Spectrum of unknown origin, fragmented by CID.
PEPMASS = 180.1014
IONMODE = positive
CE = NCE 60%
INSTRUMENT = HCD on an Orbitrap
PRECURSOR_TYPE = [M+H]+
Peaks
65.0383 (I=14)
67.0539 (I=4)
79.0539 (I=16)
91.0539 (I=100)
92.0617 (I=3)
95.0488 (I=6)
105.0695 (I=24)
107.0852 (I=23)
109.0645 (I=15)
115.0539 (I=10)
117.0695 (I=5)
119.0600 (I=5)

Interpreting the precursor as [M+H]+ gives M = 180.1014 - 1.0073, i.e. 179.0941 Da.
Neutral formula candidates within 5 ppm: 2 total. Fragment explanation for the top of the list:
C5H14ClN5 +2.0 ppm, 0%
C10H13NO2 -2.8 ppm, 93%
No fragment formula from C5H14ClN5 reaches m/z 91.0539, yet C10H13NO2 explains it as C7H7+.
Final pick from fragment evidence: C10H13NO2, at -2.8 ppm, RDBE 5.
Key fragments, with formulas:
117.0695 C9H9+, loss of CH5NO2
115.0539 C9H7+, loss of CH7NO2
107.0852 C8H11+, loss of C2H3NO2
105.0695 C8H9+, loss of glycine (C2H5NO2)
92.0617 C7H8+, loss of C3H6NO2
91.0539 C7H7+, loss of C3H7NO2; benzyl/tropylium
Hence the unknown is Cc1cc(C)cc(C(N)C(=O)O)c1, corresponding to C10H13NO2.
